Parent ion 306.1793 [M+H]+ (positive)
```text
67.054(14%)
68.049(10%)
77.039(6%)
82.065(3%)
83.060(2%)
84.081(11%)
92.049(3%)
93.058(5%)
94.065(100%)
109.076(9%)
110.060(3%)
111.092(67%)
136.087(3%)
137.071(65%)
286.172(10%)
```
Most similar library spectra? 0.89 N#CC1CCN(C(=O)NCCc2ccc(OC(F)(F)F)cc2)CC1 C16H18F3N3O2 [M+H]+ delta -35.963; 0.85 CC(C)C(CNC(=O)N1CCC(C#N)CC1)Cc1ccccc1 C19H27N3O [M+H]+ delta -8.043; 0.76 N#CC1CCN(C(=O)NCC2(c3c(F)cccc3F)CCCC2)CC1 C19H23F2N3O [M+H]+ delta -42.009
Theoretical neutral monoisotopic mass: 305.1715
Formula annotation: C14H22F3N3O
Give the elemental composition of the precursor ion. C14H23F3N3O+
What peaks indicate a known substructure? 84.081 = tetrahydropyridinium (piperidine type)
Annotated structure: CC(C)(C)CC(NC(=O)N1CCC(C#N)CC1)C(F)(F)F
Instrument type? Bruker timsTOF Pro 2
Which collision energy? 40 eV
CCS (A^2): 169.8
